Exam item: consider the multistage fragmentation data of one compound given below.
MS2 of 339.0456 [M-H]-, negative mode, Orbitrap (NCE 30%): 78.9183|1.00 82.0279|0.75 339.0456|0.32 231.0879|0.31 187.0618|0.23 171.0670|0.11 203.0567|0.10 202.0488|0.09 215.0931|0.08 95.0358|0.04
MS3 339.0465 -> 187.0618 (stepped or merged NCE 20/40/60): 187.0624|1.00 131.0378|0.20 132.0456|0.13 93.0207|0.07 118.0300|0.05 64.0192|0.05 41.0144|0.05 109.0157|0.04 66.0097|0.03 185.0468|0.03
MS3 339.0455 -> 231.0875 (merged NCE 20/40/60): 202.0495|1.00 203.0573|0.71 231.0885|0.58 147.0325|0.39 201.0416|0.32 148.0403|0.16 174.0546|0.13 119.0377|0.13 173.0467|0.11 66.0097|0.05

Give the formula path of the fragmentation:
C13H16BrN4O2- -(C2H5Br)-> C11H11N4O2-
1. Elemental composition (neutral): C13H17BrN4O2
2. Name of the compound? N-(3-bromo-4,5-diethoxybenzyl)-1H-1,2,4-triazol-3-amine
3. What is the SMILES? CCOc1cc(CNc2ncn[nH]2)cc(Br)c1OCC
